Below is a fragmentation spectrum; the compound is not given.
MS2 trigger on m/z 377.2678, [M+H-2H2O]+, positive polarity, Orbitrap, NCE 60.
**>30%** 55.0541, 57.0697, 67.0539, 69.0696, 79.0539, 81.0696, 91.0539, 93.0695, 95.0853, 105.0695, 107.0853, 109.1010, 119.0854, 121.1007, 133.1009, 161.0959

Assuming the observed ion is [M+H-2H2O]+, M is 377.2678 + 35.0139 = 412.2817 Da.
Got 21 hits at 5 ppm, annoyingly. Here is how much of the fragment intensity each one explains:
C24H41FO2S +1.3 ppm, 95%
C23H40O6 -2.0 ppm, 100%
C21H39F3O4 +3.9 ppm, 74%
C14H34F2N10O2 -4.3 ppm, 95%
C19H36N6O4 +4.5 ppm, 100%
Tied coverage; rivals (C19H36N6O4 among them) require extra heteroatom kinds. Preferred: C23H40O6, -2.0 ppm, RDBE 4.
Main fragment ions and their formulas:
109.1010 C8H13+, loss of C15H24O4
105.0695 C8H9+, loss of C15H28O4
93.0695 C7H9+, loss of C16H28O4
81.0696 C6H9+, loss of C17H28O4
69.0696 C5H9+, loss of C18H28O4; prenyl cation
67.0539 C5H7+, loss of C18H30O4
55.0541 C4H7+, loss of C19H30O4
Give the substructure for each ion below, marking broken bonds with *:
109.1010 *CC(C)CC(C)C(*)C
81.0696 *CC(C)C=C(*)C
67.0539 *C(C)=CC(*)C
In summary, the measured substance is C(C(C)C=C(C)C=C(CC(C)C(=O)O)C(=O)O)C(CO)CC(C)CC(C)C(C)O, of composition C23H40O6.
